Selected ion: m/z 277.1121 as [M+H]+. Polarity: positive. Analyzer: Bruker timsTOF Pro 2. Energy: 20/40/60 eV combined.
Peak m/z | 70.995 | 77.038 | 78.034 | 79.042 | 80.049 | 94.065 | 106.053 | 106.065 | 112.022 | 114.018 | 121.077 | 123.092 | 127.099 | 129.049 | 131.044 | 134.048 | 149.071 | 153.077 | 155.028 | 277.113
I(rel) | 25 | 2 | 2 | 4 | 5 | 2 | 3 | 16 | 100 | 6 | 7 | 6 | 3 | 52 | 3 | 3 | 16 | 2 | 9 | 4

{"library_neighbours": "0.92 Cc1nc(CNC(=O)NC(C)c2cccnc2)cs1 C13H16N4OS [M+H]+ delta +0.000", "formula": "C13H16N4OS", "smiles": "Cc1nc(CNC(=O)NC(C)c2ccncc2)cs1"}
